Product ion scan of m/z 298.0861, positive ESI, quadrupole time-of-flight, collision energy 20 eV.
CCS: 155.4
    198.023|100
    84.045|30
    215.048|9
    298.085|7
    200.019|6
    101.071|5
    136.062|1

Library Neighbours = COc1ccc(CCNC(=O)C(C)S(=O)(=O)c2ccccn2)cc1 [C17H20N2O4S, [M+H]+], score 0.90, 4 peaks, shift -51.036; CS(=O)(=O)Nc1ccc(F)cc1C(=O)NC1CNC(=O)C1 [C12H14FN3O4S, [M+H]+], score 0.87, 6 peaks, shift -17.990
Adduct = [M+H]+
Formula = C12H15N3O4S
Smiles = CS(=O)(=O)Nc1ccccc1C(=O)NC1CNC(=O)C1
Name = 2-methanesulfonamido-N-(5-oxopyrrolidin-3-yl)benzamide
